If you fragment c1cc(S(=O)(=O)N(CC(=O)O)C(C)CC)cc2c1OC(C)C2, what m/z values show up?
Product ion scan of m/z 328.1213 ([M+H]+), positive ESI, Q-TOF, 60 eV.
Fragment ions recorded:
* 77.039=100
* 79.055=89
* 86.096=2
* 91.055=9
* 93.070=4
* 103.055=82
* 105.070=54
* 107.050=9
* 115.055=10
* 118.042=9
* 121.065=8
* 131.051=5
* 133.066=83
* 149.060=30
* 161.071=4
CCS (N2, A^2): 170.2
